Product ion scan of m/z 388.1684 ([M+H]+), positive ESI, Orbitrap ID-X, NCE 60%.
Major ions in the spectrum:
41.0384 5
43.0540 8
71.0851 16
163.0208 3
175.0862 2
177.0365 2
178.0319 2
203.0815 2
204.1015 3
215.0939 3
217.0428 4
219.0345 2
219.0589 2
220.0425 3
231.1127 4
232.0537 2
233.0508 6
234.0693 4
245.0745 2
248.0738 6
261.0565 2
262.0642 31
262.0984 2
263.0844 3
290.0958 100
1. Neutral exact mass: 387.1617
2. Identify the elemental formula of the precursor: C20H26N3O3S+
3. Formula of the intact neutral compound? C20H25N3O3S
4. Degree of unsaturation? 10
5. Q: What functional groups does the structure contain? amide; lactam; benzene ring; thiazole
6. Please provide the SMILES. CCC(CC)C(=O)Nc1nc(-c2ccc3c(c2)N(CC)C(=O)CO3)c(C)s1
